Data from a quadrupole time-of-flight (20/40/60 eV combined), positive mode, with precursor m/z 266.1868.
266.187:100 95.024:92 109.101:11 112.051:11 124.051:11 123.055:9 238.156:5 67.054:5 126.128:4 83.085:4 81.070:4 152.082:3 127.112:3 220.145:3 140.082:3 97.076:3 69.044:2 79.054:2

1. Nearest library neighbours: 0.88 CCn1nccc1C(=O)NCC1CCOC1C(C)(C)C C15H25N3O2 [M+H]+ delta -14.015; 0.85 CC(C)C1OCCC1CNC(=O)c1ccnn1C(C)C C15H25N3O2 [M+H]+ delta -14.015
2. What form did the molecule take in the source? [M+H]+
3. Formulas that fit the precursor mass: C14H23N3O2 (+1.9 ppm), C11H24FN3O3 (-2.4 ppm), C13H28ClNO2 (-5.0 ppm); 7 CHNOPSFCl formulas within 10 ppm
4. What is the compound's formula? C14H23N3O2
5. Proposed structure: CCn1nccc1C(=O)NCC1CCOC1C(C)C
6. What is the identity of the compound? 1-ethyl-N-{[(2R,3R)-2-(propan-2-yl)oxolan-3-yl]methyl}-1H-pyrazole-5-carboxamide
